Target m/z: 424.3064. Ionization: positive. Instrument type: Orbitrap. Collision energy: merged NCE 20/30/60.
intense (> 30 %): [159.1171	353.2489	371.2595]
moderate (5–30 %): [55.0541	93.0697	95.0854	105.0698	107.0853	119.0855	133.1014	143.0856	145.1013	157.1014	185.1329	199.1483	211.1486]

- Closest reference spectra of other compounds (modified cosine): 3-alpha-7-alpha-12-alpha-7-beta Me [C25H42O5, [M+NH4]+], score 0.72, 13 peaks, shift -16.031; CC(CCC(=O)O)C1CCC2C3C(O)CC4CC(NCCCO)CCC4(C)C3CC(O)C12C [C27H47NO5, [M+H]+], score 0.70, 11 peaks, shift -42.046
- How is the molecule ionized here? [M+NH4]+
- Monoisotopic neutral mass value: 406.2719
- Formulas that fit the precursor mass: C24H38O5 (+1.6 ppm), C25H34N4O (-1.7 ppm), C22H40F2O2S (+2.1 ppm), C19H39ClN4O3 (+3.7 ppm); 17 CHNOPSFCl formulas within 5 ppm
- Provide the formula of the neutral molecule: C24H38O5
- Fragment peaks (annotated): 371.2595 C24H35O3+, 353.2489 C24H33O2+, 159.1171 C12H15+, 157.1014 C12H13+, 145.1013 C11H13+, 119.0855 C9H11+, 107.0853 C8H11+, 95.0854 C7H11+
- Precursor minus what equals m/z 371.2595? H7NO2
- Structure, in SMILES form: CC(CCC(=O)O)C1CCC2C3C(O)CC4CC(=O)CCC4(C)C3CC(O)C12C
- Compound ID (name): 7 alpha,12alpha-Dihydroxy-3-ketocholanic acid
